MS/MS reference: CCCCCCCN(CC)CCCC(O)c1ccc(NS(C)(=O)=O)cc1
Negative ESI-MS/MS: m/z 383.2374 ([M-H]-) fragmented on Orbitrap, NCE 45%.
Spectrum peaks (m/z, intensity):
(44.9979,3);
(63.9622,6);
(76.9700,26);
(78.9857,12);
(131.0736,5);
(144.0816,3);
(176.0349,3);
(177.0380,3);
(178.0398,2);
(194.0274,4);
(196.0431,7);
(198.0222,3);
(208.0430,7);
(209.0508,100);
(237.0700,2);
(286.2406,29);
(287.2483,17);
(365.2253,29);
(383.2360,21)
